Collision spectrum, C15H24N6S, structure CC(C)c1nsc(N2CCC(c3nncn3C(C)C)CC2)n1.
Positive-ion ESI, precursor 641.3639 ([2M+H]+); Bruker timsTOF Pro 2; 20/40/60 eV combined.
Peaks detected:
321.1860[100]
279.1390[26]
193.1456[2]
210.0802[2]
Ion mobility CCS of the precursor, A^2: 244.7
